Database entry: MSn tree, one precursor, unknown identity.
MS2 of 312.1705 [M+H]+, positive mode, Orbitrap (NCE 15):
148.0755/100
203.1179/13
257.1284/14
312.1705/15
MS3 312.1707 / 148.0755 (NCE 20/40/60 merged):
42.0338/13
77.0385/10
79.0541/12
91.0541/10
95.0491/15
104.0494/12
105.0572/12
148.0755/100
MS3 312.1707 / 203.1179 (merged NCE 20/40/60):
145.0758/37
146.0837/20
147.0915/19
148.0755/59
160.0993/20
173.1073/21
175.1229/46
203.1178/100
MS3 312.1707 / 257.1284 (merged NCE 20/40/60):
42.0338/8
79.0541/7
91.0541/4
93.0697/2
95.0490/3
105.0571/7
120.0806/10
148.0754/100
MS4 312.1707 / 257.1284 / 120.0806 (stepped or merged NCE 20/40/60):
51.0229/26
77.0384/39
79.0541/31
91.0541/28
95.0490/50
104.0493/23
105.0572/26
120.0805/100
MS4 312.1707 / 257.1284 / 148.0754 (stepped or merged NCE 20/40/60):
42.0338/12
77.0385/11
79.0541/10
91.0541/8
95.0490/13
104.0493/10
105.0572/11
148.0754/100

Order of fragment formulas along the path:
C18H22N3O2+, minus C9H12N2O gives C9H10NO+
C18H22N3O2+, minus C6H7NO gives C12H15N2O+
C18H22N3O2+, minus C3H5N gives C15H17N2O2+, minus C7H7NO2 gives C8H10N+
C18H22N3O2+, minus C3H5N gives C15H17N2O2+, minus C6H7NO gives C9H10NO+
Question: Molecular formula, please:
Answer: C18H21N3O2
Question: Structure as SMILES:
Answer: c1cnc(C)cc1OC1CN(C(=O)c2cccc(N(C)C)c2)C1
